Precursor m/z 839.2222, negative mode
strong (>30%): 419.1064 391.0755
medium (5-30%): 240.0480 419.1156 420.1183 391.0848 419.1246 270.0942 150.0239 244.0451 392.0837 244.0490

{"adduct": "[2M-H]-", "formula": "C20H21FN2O5S", "smiles": "O=C(NC1CCOc2ccccc21)c1ccc(F)c(S(=O)(=O)N2CCOCC2)c1", "instrument": "Bruker timsTOF Pro 2", "collision_energy": "60 eV", "ccs": "266.5"}
